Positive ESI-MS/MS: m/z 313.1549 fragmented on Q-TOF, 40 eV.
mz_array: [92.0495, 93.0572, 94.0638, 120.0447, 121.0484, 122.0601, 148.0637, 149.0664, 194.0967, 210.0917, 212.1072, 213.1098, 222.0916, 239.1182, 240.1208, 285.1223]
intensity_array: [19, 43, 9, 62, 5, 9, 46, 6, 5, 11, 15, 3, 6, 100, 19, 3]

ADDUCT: [M+H]+
FORMULA: C18H20N2O3
SMILES: CCOC(=O)C(Cc1ccccc1)NC(=O)c1ccc(C)nc1
